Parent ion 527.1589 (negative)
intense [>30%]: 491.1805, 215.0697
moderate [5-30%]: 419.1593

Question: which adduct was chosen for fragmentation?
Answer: [M+Cl]-
Question: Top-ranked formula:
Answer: C27H28N2O7
Question: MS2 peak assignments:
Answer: 491.1805 C27H27N2O7-
Question: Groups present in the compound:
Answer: carboxylic acid, amide, benzene ring
Question: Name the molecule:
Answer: EiM07-17368
Question: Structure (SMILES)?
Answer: Cc1cc(OCC(=O)NC(Cc2ccccc2)C(=O)NCCC(=O)O)c2c3c(c(=O)oc2c1)CCC3
Question: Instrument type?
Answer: Orbitrap ID-X
Question: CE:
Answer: NCE 20
